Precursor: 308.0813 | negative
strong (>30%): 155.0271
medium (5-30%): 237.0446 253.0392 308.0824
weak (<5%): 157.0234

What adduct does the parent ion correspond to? [M-H]-. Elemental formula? C14H16ClN3O3. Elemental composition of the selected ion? C14H15ClN3O3-. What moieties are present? amide; benzene ring; aryl chloride. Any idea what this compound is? 2-(4-chloro-3,5-dimethylphenoxy)-N-(4-ethyl-1,2,5-oxadiazol-3-yl)acetamide. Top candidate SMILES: CCc1nonc1NC(=O)COc1cc(C)c(Cl)c(C)c1. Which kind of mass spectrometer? Bruker timsTOF Pro 2. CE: 20 eV. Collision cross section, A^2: 172.5.
